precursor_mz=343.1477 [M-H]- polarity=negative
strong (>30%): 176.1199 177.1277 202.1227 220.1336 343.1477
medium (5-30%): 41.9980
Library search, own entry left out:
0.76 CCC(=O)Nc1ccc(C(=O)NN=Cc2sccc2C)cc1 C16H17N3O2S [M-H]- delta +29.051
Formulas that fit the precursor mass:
C14H24F4N2OS (+1.2 ppm), C9H22F2N8O2S (-1.4 ppm), C18H26ClFO3 (-1.4 ppm), C19H24N2O2S (-2.5 ppm); 32 CHNOPSFCl formulas within 5 ppm
Empirical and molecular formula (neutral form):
C19H24N2O2S
Which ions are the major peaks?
220.1336 C13H18NO2-, 202.1227 C13H16NO-, 177.1277 C12H17O-, 176.1199 C12H16O-, 41.9980 CNO-
Which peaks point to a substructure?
41.9980 = cyanate
Which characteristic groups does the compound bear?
amide; phenol; benzene ring; thiophene
Which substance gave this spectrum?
2-hydroxy-3,5-diisopropyl-N'-[(3-methyl-2-thienyl)methylene]benzohydrazide
Structure, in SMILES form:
Cc1ccsc1C=NNC(=O)c1cc(C(C)C)cc(C(C)C)c1O
Instrument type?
Orbitrap ID-X
Which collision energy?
NCE 20/45/60 merged
